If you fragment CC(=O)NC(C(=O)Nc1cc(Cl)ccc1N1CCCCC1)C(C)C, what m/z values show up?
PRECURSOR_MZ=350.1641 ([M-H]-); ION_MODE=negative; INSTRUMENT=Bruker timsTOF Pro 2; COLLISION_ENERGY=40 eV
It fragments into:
140.0714/0.06 (C7H10NO2-)
141.0229/0.17 (C6H6ClN2-)
151.0071/0.11 (C7H4ClN2-)
207.0687/0.04 (C11H12ClN2-)
209.0849/0.95 (C11H14ClN2-)
308.1540/1.00 (C16H23ClN3O-)
Ion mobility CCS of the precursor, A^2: 186.7
